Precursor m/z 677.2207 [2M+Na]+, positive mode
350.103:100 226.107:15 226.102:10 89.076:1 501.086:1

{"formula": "C16H17N5OS", "precursor_ion": "C32H34N10NaO2S2+", "smiles": "Cc1cc(C)nc(-n2nc(C)cc2NC(=O)Cc2cccs2)n1", "instrument": "Bruker timsTOF Pro 2", "collision_energy": "60 eV", "ccs": "262.0"}
